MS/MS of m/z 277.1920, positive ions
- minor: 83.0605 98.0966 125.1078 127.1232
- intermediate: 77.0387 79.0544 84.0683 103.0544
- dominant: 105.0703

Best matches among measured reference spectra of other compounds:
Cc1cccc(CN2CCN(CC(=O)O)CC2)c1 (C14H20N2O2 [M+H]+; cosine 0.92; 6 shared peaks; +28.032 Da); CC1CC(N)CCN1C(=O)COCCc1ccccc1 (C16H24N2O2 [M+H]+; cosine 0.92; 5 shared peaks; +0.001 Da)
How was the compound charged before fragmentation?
[M+H]+
Monoisotopic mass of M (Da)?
276.1838
What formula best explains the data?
C16H24N2O2
Q: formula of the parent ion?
C16H25N2O2+
Marker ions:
77.0387 = phenyl
2D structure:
CCC(C(=O)O)N1CCN(Cc2cccc(C)c2)CC1
Which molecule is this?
2-{4-[(3-methylphenyl)methyl]piperazin-1-yl}butanoic acid
Which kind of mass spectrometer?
Bruker timsTOF Pro 2
Which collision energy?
40 eV
Collision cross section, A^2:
167.9
